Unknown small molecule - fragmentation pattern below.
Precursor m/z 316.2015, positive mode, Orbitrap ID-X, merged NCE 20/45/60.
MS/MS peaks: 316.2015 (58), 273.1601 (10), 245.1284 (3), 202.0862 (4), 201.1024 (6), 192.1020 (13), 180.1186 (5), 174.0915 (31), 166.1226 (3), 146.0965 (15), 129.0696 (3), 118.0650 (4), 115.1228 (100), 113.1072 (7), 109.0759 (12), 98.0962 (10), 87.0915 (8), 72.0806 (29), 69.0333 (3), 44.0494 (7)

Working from [M+H]+: M = 316.2015 - 1.0073 = 315.1942 Da.
Candidate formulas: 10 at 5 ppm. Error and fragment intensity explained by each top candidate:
C8H23F2N9O2 -0.2 ppm, 93%
C18H25N3O2 -1.4 ppm, 98%
C9H27FN7O2P -1.8 ppm, 93%
C18H25N3O2 is favoured by the fragmentation data (-1.4 ppm; RDBE 8).
Formulas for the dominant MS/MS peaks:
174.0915 C11H12NO+, loss of C7H14N2O
146.0965 C10H12N+, loss of C8H14N2O2
115.1228 C6H15N2+, loss of C12H11NO2
109.0759 C6H9N2+, loss of C12H17NO2
72.0806 C4H10N+, loss of C14H16N2O2
Here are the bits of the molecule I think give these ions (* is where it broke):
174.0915 *Cc1cccc(N2CCCC2=O)c1
115.1228 *N1CCN(CC)CC1
ID: CCN1CCN(C(=O)Cc2cccc(N3CCCC3=O)c2)CC1  FORMULA: C18H25N3O2
